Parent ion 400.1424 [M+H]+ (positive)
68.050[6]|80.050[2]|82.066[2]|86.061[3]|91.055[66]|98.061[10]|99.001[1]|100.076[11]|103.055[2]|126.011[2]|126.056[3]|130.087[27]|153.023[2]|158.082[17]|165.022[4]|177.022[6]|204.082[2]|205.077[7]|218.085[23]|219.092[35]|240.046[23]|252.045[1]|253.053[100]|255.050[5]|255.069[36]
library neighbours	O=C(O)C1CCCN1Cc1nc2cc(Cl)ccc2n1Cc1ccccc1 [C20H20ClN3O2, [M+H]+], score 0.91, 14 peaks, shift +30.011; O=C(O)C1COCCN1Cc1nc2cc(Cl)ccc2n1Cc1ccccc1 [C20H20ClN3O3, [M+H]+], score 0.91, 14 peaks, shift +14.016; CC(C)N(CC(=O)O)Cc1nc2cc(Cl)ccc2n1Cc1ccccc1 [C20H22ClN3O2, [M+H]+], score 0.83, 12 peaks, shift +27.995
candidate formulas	C21H22ClN3O3 (+0.4 ppm), C14H26F5NO2S2 (+6.5 ppm), C12H23FN5O7P (+8.0 ppm), C10H26N9O2PS2 (-9.3 ppm); 137 CHNOPSFCl formulas within 10 ppm
formula	C21H22ClN3O3
name	1-[(1-benzyl-5-chloro-1H-1,3-benzodiazol-2-yl)methyl]-4-methoxypyrrolidine-2-carboxylic acid
smiles	C1(C(=O)O)CC(OC)CN1Cc1nc2cc(Cl)ccc2n1Cc1ccccc1
instrument	Bruker timsTOF Pro 2
collision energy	60 eV
ccs	193.8
